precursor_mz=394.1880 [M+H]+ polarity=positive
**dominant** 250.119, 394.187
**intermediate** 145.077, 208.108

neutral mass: 393.1801
formula: C21H23N5O3
precursor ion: C21H24N5O3+
rdbe: 13
smiles: Cc1nc(N2CCOCC2)[nH]c(=O)c1CCC(=O)Nc1cnc2ccccc2c1
name: 3-[4-methyl-2-(morpholin-4-yl)-6-oxo-1,6-dihydropyrimidin-5-yl]-N-(quinolin-3-yl)propanamide
instrument: Bruker timsTOF Pro 2
collision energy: 20 eV
ccs: 202.9
